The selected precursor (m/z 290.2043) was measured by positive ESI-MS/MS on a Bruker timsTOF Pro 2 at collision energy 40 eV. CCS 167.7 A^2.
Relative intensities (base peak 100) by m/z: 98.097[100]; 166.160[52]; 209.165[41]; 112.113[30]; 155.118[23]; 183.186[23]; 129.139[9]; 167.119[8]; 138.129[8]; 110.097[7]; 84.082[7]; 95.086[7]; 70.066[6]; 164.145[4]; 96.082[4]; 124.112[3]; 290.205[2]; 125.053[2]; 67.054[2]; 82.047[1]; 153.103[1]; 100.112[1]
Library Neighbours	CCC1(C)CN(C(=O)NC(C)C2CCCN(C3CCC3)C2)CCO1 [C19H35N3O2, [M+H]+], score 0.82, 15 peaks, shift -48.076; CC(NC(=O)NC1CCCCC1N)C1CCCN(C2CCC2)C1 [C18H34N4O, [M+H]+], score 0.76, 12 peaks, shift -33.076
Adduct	[M+H]+
Formula	C14H25F2N3O
Fragments	209.165 C12H21N2O+; 166.160 C11H20N+; 155.118 C8H15N2O+; 112.113 C7H14N+; 98.097 C6H12N+
Smiles	CC(NC(=O)NCC(F)F)C1CCCN(C2CCC2)C1
